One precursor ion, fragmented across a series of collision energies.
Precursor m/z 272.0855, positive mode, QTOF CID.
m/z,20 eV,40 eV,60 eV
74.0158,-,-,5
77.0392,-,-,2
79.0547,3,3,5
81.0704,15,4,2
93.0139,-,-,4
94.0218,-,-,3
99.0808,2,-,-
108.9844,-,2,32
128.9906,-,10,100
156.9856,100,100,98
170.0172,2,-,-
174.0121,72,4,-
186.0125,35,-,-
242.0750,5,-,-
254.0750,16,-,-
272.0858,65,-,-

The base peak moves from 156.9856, C7H3ClFO+, at the lowest energy to 128.9906, C6H3ClF+, at the highest.
1. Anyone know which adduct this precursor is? [M+H]+
2. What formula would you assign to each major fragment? 254.0750 C13H14ClFNO+, 186.0125 C8H6ClFNO+, 174.0121 C7H6ClFNO+, 156.9856 C7H3ClFO+, 128.9906 C6H3ClF+, 108.9844 C6H2Cl+, 81.0704 C6H9+
3. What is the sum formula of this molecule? C13H15ClFNO2
4. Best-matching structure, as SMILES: O=C(NCCC1CCCO1)c1ccc(Cl)cc1F
